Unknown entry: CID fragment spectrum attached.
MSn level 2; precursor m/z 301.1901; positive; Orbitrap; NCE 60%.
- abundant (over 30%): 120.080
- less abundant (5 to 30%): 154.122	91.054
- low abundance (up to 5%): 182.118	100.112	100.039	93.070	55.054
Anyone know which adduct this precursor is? [M+H]+
Formula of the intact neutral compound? C18H24N2O2
SMILES: Cc1ccccc1N1CC(C(=O)N2CCCCCC2)CC1=O
